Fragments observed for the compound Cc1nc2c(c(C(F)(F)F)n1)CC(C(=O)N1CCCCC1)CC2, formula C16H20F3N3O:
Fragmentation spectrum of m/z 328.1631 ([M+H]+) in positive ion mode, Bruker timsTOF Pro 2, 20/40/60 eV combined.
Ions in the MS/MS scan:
86.097/5 C5H12N+,
112.076/4 C6H10NO+,
127.036/2,
134.041/2,
154.047/4,
174.053/3 C8H7F3N+,
195.074/6,
200.056/5 C9H7F3N2+,
213.064/8 C10H8F3N2+,
215.080/55 C10H10F3N2+,
308.158/5 C16H20F2N3O+,
328.165/100 C16H21F3N3O+
CCS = 173.4
